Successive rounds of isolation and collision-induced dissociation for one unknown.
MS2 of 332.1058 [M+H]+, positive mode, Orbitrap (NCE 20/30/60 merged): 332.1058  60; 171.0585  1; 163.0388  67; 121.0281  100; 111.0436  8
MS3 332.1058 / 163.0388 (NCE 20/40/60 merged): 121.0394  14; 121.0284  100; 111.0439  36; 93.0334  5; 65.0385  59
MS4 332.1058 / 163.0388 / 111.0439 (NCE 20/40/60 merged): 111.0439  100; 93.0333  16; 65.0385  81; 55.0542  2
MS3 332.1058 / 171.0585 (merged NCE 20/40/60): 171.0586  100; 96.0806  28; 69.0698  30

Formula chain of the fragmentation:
C16H18N3O3S+, minus C7H11N3S gives C9H7O3+, minus C3O gives C6H7O2+
Formula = C16H17N3O3S
Smiles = CC(=O)Oc1cccc(C(=O)Nc2nnc(C3CCCC3)s2)c1
Name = 3-[(5-cyclopentyl-1,3,4-thiadiazol-2-yl)carbamoyl]phenyl acetate
